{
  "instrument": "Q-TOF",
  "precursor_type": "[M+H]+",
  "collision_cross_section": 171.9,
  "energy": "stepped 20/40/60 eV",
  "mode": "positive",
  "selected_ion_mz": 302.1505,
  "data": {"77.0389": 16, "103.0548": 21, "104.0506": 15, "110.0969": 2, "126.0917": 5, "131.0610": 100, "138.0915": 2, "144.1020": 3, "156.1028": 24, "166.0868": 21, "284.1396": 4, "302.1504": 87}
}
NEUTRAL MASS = 301.1426
FORMULA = C16H19N3O3
FRAGMENTS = 166.0868 C9H12NO2+, 156.1028 C8H14NO2+, 131.0610 C8H7N2+
GROUPS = carboxylic acid, amide, benzene ring, piperidine, pyrazole
SMILES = CC1C(C(=O)O)CCCN1C(=O)Cn1ncc2ccccc21
